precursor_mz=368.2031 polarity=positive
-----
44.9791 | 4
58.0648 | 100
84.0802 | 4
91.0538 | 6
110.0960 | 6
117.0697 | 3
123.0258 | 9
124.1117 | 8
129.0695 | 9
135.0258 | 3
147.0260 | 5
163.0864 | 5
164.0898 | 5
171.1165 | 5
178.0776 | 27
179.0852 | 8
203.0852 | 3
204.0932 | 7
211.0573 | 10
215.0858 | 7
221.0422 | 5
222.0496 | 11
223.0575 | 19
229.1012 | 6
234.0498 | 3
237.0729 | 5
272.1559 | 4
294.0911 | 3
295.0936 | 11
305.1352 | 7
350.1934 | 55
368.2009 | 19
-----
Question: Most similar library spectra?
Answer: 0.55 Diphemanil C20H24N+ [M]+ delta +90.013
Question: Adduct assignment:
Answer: [M+H]+
Question: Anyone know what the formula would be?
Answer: C23H29NOS
Question: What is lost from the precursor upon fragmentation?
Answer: H2O (water) to 350.1934
Question: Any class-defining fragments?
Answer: 58.0648 = dimethyliminium
Question: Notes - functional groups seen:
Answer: alcohol, tertiary amine, thioether, benzene ring
Question: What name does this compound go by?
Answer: 11-)2-)(dimethylamino)methyl(cyclohexyl(-6H-benzo)c()1(benzothiepin-11-ol
Question: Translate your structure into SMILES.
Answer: c1cccc2c1SCc1ccccc1C2(O)C1CCCCC1CN(C)C
Question: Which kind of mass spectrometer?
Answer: Orbitrap ID-X
Question: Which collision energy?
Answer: merged NCE 20/30/60
